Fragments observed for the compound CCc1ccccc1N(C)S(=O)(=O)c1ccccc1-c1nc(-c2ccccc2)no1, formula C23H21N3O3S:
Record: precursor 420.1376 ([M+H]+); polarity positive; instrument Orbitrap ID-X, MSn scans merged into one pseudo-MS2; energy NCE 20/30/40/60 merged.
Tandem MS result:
420.1377 ... 69 (C23H22N3O3S+), 302.0850 ... 78, 285.0333 ... 26, 150.0912 ... 148, 135.1041 ... 921 (C9H13N+), 134.0963 ... 22 (C9H12N+), 120.0807 ... 999 (C8H10N+), 119.0729 ... 25 (C8H9N+), 118.0650 ... 33 (C8H8N+), 107.0728 ... 91 (C7H9N+), 106.0650 ... 45 (C7H8N+), 103.0541 ... 64 (C8H7+), 95.0490 ... 43, 93.0698 ... 40 (C7H9+), 93.0572 ... 28, 91.0541 ... 606 (C7H7+), 77.0385 ... 38 (C6H5+), 65.0385 ... 216.
